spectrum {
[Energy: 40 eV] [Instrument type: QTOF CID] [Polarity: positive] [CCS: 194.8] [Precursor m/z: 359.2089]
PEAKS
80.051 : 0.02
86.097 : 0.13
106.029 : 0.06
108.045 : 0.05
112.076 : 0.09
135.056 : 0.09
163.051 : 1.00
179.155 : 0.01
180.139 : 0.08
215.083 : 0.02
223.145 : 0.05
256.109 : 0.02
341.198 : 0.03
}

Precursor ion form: [M+H]+. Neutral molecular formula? C19H26N4O3. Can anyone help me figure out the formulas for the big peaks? 223.145 C12H19N2O2+; 180.139 C11H18NO+; 163.051 C8H7N2O2+; 135.056 C7H7N2O+; 112.076 C6H10NO+; 108.045 C6H6NO+; 106.029 C6H4NO+; 86.097 C5H12N+. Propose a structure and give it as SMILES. CNC(=O)c1ccc(C(=O)NC2CCC(C(=O)N3CCCCC3)C2)cn1. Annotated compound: N2-methyl-N5-[(1S,3R)-3-(piperidine-1-carbonyl)cyclopentyl]pyridine-2,5-dicarboxamide.
